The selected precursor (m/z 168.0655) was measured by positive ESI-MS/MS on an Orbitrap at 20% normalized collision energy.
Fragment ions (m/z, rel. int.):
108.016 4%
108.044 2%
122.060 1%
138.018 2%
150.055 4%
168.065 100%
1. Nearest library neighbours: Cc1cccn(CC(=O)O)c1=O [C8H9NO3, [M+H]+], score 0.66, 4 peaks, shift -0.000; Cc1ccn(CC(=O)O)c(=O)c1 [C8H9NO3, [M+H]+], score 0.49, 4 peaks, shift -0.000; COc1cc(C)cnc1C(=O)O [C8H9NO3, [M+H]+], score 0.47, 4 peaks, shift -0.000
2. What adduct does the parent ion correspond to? [M+H]+
3. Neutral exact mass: 167.0582
4. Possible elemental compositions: C8H9NO3 (-0.1 ppm), C6H11F2NS (+1.2 ppm)
5. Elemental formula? C8H9NO3
6. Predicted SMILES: Cc1cc(=O)[nH]c(C)c1C(=O)O
